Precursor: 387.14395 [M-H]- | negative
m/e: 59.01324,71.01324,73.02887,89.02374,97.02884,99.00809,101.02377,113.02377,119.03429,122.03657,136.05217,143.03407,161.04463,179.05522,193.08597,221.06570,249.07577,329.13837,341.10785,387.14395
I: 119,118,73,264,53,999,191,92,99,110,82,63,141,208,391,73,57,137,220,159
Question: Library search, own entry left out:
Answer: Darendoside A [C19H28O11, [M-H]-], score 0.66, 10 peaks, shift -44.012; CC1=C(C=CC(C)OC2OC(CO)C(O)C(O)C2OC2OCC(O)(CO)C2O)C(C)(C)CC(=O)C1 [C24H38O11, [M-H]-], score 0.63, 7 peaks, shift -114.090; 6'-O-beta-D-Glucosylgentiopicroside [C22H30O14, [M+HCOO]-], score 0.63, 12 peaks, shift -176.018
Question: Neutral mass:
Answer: 388.1522
Question: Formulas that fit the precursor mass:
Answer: C19H30Cl2N2S (+1.4 ppm), C21H24O7 (-2.5 ppm), C15H28ClF2N2O3P (+4.7 ppm); 63 CHNOPSFCl formulas within 5 ppm
Question: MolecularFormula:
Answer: C21H24O7
Question: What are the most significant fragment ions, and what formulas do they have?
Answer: 329.13837 C19H21O5-; 193.08597 C11H13O3-; 122.03657 C7H6O2-; 101.02377 C4H5O3-; 99.00809 C4H3O3-; 89.02374 C3H5O3-; 71.01324 C3H3O2-; 59.01324 C2H3O2-
Question: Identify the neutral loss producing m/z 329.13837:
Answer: C2H2O2
Question: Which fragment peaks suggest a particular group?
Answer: 59.01324 = acetate or sugar cross-ring ion
Question: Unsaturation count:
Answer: 10
Question: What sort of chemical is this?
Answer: Lignans, neolignans and related compounds > Furanoid lignans
Question: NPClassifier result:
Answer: Shikimates and Phenylpropanoids; Lignans
Question: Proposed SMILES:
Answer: COc1cc(CC2(O)C(=O)OCC2Cc2ccc(OC)c(OC)c2)ccc1O
Question: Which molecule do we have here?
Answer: Trachelogenin
Question: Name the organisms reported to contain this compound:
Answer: Ipomoea cairica, Trachelospermum axillare, Trachelospermum asiaticum, Saussurea salicifolia and 1 more
Question: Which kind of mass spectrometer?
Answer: Orbitrap ID-X
Question: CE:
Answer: NCE 30%
